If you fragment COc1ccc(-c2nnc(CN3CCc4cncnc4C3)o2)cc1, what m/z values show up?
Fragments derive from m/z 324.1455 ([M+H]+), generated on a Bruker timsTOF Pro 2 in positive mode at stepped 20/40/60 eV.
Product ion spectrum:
Abundant (> 30 %): [148.087 [C8H10N3+]]
Less abundant (5–30 %): [119.061 [C7H7N2+]; 134.072 [C7H8N3+]; 135.080; 191.082 [C10H11N2O2+]]
Low abundance (≤ 5 %): [92.050 [C6H6N+]; 120.068 [C7H8N2+]; 121.076 [C7H9N2+]]
CCS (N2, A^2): 181.5
